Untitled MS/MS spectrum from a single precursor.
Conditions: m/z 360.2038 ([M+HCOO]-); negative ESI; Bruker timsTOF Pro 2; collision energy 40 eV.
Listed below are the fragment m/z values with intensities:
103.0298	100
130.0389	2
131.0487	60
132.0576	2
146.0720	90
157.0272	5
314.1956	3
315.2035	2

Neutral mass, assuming [M+HCOO]-: 360.2038 - 44.9982 = 315.2056 Da.
We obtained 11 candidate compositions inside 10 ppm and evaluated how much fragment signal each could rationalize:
C17H25N5O -1.0 ppm, 100%
C12H25F4N5 +3.1 ppm, 25%
C14H26FN5O2 -4.6 ppm, 6%
C15H30N3O2P -6.2 ppm, 4%
C17H30FNOS +7.6 ppm, 37%
m/z 103.0298 is explained by C17H25N5O as C6H3N2-; no subformula of C17H30FNOS matches it.
Going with C17H25N5O here - most fragments fit it, -1.0 ppm off, RDBE 8.
Reading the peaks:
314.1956 C17H24N5O-, loss of formic acid from the adduct (CH2O2)
146.0720 C8H8N3-, loss of C10H18N2O3
103.0298 C6H3N2-, loss of C12H23N3O3
Verdict: CCN1CCCC(CNC(=O)CN(C)c2ccc(C#N)cn2)C1 (formula C17H25N5O).
